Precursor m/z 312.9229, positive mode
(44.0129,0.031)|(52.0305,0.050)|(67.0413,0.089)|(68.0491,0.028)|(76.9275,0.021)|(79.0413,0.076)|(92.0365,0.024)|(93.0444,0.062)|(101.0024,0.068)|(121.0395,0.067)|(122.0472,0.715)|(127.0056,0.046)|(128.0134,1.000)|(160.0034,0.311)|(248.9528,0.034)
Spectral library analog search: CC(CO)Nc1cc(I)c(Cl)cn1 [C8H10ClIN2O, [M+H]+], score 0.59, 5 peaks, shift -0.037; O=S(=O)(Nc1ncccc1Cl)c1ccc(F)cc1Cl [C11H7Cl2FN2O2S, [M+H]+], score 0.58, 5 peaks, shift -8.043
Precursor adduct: [M+H]+
Monoisotopic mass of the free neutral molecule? 311.9163
Which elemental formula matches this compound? C7H6ClIN2O2
Please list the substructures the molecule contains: ester; methoxy; pyridine; aryl chloride
What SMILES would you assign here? Nc1cc(C(=O)OC)c(I)c(Cl)n1
Instrument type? Orbitrap ID-X
CE: 60% (normalized)
